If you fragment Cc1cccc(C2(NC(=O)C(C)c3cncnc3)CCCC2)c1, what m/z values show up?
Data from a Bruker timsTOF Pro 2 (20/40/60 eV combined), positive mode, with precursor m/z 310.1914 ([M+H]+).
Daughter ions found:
80.0502(0.047)
105.0704(0.776)
107.0608(0.329)
108.0682(0.187)
135.0557(0.057)
152.0824(1.000)
159.1173(0.481)
310.1920(0.059)
Collision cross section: 178.3
